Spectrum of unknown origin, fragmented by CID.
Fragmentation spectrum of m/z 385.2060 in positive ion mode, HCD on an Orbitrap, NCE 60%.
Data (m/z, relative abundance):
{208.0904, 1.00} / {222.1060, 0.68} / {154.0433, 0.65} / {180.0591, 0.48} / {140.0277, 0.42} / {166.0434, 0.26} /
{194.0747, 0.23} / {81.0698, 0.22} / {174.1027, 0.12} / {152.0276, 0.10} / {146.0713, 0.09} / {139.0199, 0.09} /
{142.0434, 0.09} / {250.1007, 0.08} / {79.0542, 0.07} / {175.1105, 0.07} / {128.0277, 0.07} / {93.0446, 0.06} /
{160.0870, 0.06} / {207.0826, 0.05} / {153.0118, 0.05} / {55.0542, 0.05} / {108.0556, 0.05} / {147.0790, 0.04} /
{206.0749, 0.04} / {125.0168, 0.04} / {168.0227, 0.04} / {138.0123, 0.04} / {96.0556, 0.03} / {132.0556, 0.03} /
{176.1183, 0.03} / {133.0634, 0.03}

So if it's [M+H]+, the molecule itself is 385.2060 - 1.0073 = 384.1987 Da.
Only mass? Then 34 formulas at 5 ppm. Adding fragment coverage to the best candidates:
C15H27F3N4O4 +0.7 ppm, 88%
C21H28N4OS +0.9 ppm, 100%
C18H29FN4O2S -2.1 ppm, 100%
C18H26F2N4O3 +3.7 ppm, 96%
C14H25FN10S +4.9 ppm, 97%
Result: C21H28N4OS (+0.9 ppm, RDBE 10). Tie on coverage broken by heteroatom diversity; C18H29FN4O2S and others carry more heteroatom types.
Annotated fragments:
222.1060 C11H16N3S+, loss of C10H13NO
208.0904 C10H14N3S+, loss of C11H15NO
180.0591 C8H10N3S+, loss of C13H19NO
154.0433 C6H8N3S+, loss of C15H21NO
140.0277 C5H6N3S+, loss of C16H23NO
The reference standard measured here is N-(2-ethyl-6-methylphenyl)-2-((3-(3-methylpiperidin-1-yl)pyrazin-2-yl)thio)acetamide, C21H28N4OS, CCc1cccc(C)c1NC(=O)CSc1nccnc1N1CCCC(C)C1.
